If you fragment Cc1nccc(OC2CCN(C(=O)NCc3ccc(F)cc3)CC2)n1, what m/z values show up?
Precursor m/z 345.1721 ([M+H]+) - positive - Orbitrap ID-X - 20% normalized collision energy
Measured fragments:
(56.0491 0.02)
(84.0803 0.81)
(109.0448 0.03)
(110.0596 0.04)
(111.0548 0.91)
(235.1242 1.00)
(345.1726 0.02)
